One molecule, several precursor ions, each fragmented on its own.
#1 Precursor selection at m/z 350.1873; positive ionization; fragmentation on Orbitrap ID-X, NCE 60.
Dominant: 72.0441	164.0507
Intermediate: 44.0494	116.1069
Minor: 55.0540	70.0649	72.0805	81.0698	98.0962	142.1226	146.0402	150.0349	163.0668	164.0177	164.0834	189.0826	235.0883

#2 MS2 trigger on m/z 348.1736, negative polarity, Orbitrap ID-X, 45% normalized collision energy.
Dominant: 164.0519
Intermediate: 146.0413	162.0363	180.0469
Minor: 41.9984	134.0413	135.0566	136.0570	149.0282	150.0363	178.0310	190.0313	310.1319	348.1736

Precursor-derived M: 349.1800 from 350.1873 as [M+H]+, 349.1809 from 348.1736 as [M-H]-.
Question: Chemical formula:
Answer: C18H24FN3O3
Question: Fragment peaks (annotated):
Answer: from the [M+H]+ precursor, 164.0507 C9H7FNO+, 116.1069 C6H14NO+, 72.0441 C3H6NO+, 44.0494 C2H6N+
Question: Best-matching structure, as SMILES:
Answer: CC1(C)CN(CCNC(=O)C2CC(=O)Nc3cc(F)ccc32)CCO1
